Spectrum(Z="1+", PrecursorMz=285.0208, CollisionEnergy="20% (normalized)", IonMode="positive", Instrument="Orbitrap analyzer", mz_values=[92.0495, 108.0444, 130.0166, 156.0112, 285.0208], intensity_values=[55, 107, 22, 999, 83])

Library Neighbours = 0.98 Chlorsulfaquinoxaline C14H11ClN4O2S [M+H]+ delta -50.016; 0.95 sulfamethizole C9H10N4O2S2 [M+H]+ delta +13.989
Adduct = [M+H]+
Candidate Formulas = C10H9ClN4O2S (+0.2 ppm), C10H15Cl2O3P (-0.2 ppm), C9H13ClO6S (+4.9 ppm); 27 CHNOPSFCl formulas within 5 ppm
Formula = C10H9ClN4O2S
Class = Benzenoids > Benzene and substituted derivatives > Benzenesulfonamides
Name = Sulfachloropyridazine
Smiles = Nc1ccc(S(=O)(=O)Nc2ccc(Cl)nn2)cc1
